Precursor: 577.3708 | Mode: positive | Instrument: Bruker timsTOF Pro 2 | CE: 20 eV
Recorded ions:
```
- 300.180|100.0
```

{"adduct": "[2M+Na]+", "neutral_mass": "277.1903", "formula": "C14H23N5O", "fragments": "300.180 C14H23N5NaO+"}
